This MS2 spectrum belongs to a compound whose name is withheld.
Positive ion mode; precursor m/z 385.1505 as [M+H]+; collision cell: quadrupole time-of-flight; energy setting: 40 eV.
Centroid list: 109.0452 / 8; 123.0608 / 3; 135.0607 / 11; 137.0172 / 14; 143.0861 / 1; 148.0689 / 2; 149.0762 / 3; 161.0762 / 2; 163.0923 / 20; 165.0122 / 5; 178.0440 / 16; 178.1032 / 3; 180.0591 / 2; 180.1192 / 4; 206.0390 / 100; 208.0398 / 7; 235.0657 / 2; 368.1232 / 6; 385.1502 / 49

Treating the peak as [M+H]+ leaves a neutral of 385.1505 - 1.0073 = 384.1432 Da.
Formula: C20H21FN4OS, +3.2 ppm, RDBE 12 (one of 119 candidates at 10 ppm).
My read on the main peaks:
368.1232 C20H19FN3OS+, loss of ammonia (H3N)
208.0398 C8H8N4OS+, loss of C12H14F
206.0390 C9H8N3OS+, loss of C11H14FN
180.1192 C11H15FN+, loss of C9H7N3OS
163.0923 C11H12F+, loss of C9H10N4OS
135.0607 C9H8F+, loss of C11H14N4OS
109.0452 C7H6F+, loss of C13H16N4OS; fluorobenzyl
Putative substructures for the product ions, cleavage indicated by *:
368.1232 *c1nc(C)nc2sc(C(=O)N3CCC(C)(c4cccc(F)c4)C3)c(C)c12
206.0390 *C(=O)c1sc2nc(C)nc(N)c2c1C
180.1192 *N1CCC(C)(c2cccc(F)c2)C1
163.0923 *CCC(C)(C*)c1cccc(F)c1
The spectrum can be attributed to 6-[3-(3-fluorophenyl)-3-methylpyrrolidine-1-carbonyl]-2,5-dimethylthieno[2,3-d]pyrimidin-4-amine, C20H21FN4OS, Cc1nc(N)c2c(C)c(C(=O)N3CCC(C)(c4cccc(F)c4)C3)sc2n1.
